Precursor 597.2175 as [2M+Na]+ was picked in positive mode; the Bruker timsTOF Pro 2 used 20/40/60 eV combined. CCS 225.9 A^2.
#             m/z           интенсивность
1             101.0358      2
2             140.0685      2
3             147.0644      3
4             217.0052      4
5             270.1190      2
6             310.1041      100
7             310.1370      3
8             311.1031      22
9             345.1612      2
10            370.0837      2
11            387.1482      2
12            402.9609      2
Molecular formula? C14H16F3NO2
Structure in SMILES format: O=C(NC(Cc1ccccc1)C(F)(F)F)C1CCOC1
